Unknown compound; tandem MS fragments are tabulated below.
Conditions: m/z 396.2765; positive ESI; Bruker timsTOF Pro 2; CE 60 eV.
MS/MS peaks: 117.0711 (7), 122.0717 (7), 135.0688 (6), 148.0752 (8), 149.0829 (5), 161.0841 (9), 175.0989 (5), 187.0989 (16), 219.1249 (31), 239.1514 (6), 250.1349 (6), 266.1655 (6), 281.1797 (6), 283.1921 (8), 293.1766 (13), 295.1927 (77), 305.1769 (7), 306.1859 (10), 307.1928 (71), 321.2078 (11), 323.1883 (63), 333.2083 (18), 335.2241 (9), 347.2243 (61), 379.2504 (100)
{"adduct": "[M+H]+", "neutral_losses": "H3N (ammonia) to 379.2504", "formula": "C23H33N5O", "smiles": "CCc1ccc(C2CCN(c3cc(N4CC(OC)CC4CN)ncn3)CC2)cc1", "name": "1-[(2S,4S)-1-{6-[4-(4-ethylphenyl)piperidin-1-yl]pyrimidin-4-yl}-4-methoxypyrrolidin-2-yl]methanamine"}
